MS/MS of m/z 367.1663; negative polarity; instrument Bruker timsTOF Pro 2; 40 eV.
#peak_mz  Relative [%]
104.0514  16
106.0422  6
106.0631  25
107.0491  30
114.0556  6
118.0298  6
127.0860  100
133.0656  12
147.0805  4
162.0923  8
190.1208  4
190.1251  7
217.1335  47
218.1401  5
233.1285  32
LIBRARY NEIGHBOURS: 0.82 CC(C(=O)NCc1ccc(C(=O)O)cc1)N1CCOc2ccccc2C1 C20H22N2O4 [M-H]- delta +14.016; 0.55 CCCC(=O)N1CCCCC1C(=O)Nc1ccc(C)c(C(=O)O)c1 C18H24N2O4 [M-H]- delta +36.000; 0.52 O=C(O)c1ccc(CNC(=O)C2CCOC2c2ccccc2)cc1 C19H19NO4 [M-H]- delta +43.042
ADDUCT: [M-H]-
FORMULA: C21H24N2O4
PRECURSOR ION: C21H23N2O4-
FRAGMENTS: 233.1285 C13H17N2O2-; 217.1335 C13H17N2O-; 127.0860 C6H11N2O-
SMILES: CC1CN(C(C)C(=O)NCc2ccc(C(=O)O)cc2)Cc2ccccc2O1
